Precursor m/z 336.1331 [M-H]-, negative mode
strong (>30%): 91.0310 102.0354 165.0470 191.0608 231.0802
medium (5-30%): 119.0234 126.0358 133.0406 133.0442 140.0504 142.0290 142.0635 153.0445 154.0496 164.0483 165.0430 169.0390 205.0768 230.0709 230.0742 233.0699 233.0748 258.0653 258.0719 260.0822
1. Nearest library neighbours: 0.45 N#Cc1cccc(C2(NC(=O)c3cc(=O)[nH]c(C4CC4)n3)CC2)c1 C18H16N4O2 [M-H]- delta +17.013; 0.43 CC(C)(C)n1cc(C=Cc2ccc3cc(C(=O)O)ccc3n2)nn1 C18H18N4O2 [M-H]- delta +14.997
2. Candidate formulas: C17H18F3N3O (+0.5 ppm), C11H23N5O5S (-4.8 ppm), C10H23F3N3O4P (+7.6 ppm); 50 CHNOPSFCl formulas within 10 ppm
3. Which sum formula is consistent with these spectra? C17H18F3N3O
4. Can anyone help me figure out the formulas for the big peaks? 191.0608 C13H7N2-; 140.0504 C10H6N-; 102.0354 C7H4N-
5. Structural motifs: amide, tertiary amine, nitrile, benzene ring, pyrrolidine, trifluoromethyl
6. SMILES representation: CN1CC(C(=O)NC2(c3cccc(C#N)c3)CC2)C(C(F)(F)F)C1
7. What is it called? (3S,4S)-N-[1-(3-cyanophenyl)cyclopropyl]-1-methyl-4-(trifluoromethyl)pyrrolidine-3-carboxamide
8. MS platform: Bruker timsTOF Pro 2
9. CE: 60 eV
10. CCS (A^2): 176.8
